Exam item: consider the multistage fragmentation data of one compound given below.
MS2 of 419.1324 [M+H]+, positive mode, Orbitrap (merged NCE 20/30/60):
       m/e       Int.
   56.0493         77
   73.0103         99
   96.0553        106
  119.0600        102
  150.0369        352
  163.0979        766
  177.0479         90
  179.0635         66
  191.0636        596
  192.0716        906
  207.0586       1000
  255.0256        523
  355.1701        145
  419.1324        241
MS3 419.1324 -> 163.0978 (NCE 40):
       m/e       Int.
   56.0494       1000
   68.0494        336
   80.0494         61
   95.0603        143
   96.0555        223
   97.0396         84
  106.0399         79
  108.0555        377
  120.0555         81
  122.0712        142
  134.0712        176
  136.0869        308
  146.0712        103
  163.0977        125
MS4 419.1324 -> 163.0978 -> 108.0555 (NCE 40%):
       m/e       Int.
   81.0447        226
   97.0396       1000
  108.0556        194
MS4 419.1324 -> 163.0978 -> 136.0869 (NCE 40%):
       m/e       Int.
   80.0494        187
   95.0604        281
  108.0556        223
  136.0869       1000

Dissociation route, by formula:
C18H23N6O2S2+ -(C10H12N2O2S2)-> C8H11N4+ -(C3H5N)-> C5H6N3+
C18H23N6O2S2+ -(C10H12N2O2S2)-> C8H11N4+ -(CHN)-> C7H10N3+
Question: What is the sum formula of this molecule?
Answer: C18H22N6O2S2
Question: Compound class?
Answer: Piperazines
Question: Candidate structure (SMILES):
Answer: O=S(=O)(c1cc(-c2nc(C)cs2)n(C)c1C)N1CCN(c2ncccn2)CC1
